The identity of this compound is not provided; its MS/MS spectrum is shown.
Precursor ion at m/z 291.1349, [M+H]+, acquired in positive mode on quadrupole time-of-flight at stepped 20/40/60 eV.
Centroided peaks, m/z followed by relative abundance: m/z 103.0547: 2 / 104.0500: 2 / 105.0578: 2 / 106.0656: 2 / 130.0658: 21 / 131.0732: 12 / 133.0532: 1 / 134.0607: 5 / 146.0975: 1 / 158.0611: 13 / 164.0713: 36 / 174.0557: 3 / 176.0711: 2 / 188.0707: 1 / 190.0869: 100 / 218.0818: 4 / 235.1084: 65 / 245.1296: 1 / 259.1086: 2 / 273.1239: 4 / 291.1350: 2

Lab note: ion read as [M+H]+, so M = 291.1349 - 1.0073 = 290.1276 Da.
Mass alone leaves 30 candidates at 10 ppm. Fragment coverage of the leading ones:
C15H18N2O4 +3.3 ppm, 100%
C9H19N6O3P +6.9 ppm, 92%
C8H15FN8O3 +8.6 ppm, 98%
Record: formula C15H18N2O4; mass accuracy +3.3 ppm; RDBE 8; chosen by fragment support.
Candidate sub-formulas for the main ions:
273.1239 C15H17N2O3+, loss of water (H2O)
235.1084 C12H15N2O3+, loss of C3H4O
218.0818 C12H12NO3+, loss of C3H7NO
190.0869 C11H12NO2+, loss of C4H7NO2
164.0713 C9H10NO2+, loss of C6H9NO2
158.0611 C10H8NO+, loss of C5H11NO3
134.0607 C8H8NO+, loss of C7H11NO3
131.0732 C9H9N+, loss of C6H10NO4
130.0658 C9H8N+, loss of C6H11NO4
Structural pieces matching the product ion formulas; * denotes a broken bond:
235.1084 *NC1CCc2cc(C(=O)OC)ccc2NC1=O
218.0818 *C1CCc2cc(C(=O)OC)ccc2NC1=O
164.0713 *Cc1cc(C(=O)OC)ccc1N*
158.0611 *c1ccc2c(c1)CCC(*)C(=O)N2
The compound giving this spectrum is methyl 2-oxo-3-propanamido-2,3,4,5-tetrahydro-1H-1-benzazepine-7-carboxylate, C15H18N2O4, SMILES CCC(=O)NC1CCc2cc(C(=O)OC)ccc2NC1=O.
